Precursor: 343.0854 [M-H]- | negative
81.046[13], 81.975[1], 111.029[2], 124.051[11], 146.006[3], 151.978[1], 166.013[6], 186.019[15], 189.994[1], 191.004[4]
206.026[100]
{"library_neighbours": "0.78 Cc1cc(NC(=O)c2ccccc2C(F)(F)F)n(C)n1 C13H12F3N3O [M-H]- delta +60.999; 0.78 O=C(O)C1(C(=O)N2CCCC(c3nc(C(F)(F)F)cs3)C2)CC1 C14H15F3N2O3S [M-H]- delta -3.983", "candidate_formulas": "C14H15F3N4OS (+2.4 ppm), C13H17FN4O4S (-8.1 ppm), C14H12F4N4O2 (+8.8 ppm), C16H18F2O4S (+9.6 ppm); 91 CHNOPSFCl formulas within 10 ppm", "formula": "C14H15F3N4OS", "fragments": "206.026 C8H7F3NS-; 186.019 C8H6F2NS-; 81.046 C4H5N2-", "smiles": "O=C(Cc1ccn[nH]1)N1CCCC(c2nc(C(F)(F)F)cs2)C1", "instrument": "Bruker timsTOF Pro 2", "collision_energy": "40 eV", "ccs": "172.8"}
